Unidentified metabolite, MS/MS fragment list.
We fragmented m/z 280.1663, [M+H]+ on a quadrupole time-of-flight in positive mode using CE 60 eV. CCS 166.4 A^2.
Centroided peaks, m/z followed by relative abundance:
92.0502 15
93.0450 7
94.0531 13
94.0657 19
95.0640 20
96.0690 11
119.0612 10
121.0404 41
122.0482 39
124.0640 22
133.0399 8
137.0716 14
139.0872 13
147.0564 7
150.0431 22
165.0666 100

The [M+H]+ assignment implies a neutral mass of 280.1663 - 1.0073 = 279.1590 Da.
Within 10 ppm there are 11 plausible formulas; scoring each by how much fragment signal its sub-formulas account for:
C14H21N3O3 +2.6 ppm, 95%
C12H23F2N3S +3.4 ppm, 17%
C9H22ClN7O +5.7 ppm, 43%
C12H18FN7 -6.3 ppm, 23%
C8H22N7O2P +6.3 ppm, 41%
Fragment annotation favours C14H21N3O3, with a +2.6 ppm error and RDBE of 6.
Fragment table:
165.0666 C8H9N2O2+, loss of C6H13NO
150.0431 C7H6N2O2+, loss of C7H16NO
124.0640 C6H8N2O+, loss of C8H14NO2
122.0482 C6H6N2O+, loss of C8H16NO2
121.0404 C6H5N2O+, loss of C8H17NO2
94.0657 C6H8N+, loss of C8H14N2O3
92.0502 C6H6N+, loss of C8H16N2O3
Identified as c1c(NC(=O)NC(C)C2CCCO2)c(C)cc(=O)n1C (molecular formula C14H21N3O3).
